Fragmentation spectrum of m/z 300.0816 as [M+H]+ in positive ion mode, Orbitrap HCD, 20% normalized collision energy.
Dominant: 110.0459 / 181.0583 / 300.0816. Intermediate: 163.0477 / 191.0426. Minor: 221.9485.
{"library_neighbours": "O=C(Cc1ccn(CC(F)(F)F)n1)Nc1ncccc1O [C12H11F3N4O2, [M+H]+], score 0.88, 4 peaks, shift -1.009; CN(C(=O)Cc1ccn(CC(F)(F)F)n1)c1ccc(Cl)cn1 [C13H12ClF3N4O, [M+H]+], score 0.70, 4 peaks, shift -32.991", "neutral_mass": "299.0742", "formula": "C10H8F3N7O", "fragments": "163.0477 C6H6F3N2+; 110.0459 C3H4N5+", "groups": "pyrazole; trifluoromethyl", "smiles": "FC(F)(F)Cn1ccc(Cc2nc(-c3ncn[nH]3)no2)n1"}
